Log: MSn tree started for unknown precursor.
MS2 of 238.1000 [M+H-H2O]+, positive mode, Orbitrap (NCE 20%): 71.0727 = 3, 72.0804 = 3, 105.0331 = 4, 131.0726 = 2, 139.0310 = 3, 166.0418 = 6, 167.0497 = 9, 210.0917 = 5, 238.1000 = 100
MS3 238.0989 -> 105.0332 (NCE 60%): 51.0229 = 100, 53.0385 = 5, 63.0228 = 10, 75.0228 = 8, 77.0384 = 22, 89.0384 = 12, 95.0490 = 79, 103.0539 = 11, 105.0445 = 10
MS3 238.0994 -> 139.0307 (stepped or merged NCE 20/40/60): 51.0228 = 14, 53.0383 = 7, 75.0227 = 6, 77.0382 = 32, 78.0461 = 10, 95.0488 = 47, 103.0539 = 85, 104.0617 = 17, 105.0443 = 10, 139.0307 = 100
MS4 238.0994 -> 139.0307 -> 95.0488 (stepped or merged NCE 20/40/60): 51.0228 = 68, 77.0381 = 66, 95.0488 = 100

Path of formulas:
C13H17ClNO+ -(C6H12ClN)-> C7H5O+
C13H17ClNO+ -(C5H9NO)-> C8H8Cl+
1. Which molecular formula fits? C13H18ClNO2
2. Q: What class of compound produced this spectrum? Organoheterocyclic compounds / Oxazinanes
3. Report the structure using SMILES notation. CC1NC(C)(C)COC1(O)c1cccc(Cl)c1
4. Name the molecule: Radafaxine
